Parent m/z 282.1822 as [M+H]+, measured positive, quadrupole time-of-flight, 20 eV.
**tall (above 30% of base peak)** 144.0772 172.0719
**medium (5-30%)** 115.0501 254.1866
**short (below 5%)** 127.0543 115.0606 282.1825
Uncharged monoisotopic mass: 281.1739
Ion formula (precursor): C14H24N3O3+
Exercise: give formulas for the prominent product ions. 254.1866 C13H24N3O2+, 172.0719 C6H10N3O3+, 144.0772 C5H10N3O2+, 115.0501 C4H7N2O2+
Fragment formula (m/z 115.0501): C4H7N2O2+
Which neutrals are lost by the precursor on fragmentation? CO (carbon monoxide) to 254.1866
Best-fit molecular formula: C14H23N3O3
Unsaturation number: 5
Structural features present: amide, lactam, piperazine
Connectivity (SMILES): CC1CCCC(NC(=O)C(=O)N2CCNC(=O)C2)CC1
